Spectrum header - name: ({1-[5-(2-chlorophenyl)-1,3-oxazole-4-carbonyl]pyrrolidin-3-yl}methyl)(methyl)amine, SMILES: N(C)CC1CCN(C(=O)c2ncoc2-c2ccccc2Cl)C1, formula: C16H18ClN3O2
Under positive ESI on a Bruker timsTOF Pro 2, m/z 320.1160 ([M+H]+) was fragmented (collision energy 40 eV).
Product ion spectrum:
84.0811 15
123.0005 6
138.9945 17
143.0374 3
150.0109 74
178.0058 45
206.0007 100
